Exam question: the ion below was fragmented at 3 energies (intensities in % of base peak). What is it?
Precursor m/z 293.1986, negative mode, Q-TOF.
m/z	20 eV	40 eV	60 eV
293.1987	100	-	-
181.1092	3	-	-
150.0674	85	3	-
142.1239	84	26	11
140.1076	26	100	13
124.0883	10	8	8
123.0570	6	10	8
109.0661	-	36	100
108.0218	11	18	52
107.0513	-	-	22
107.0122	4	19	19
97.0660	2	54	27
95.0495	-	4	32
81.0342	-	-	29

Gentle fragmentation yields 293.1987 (C15H25N4O2-) as the main ion, while stronger fragmentation makes 109.0661 (C7H9O-) the main ion.
adduct	[M-H]-
formula	C15H26N4O2
smiles	CCCn1cc(NC(=O)N(C)CC2CCCCC2O)cn1
name	1-[(2-hydroxycyclohexyl)methyl]-1-methyl-3-(1-propyl-1H-pyrazol-4-yl)urea
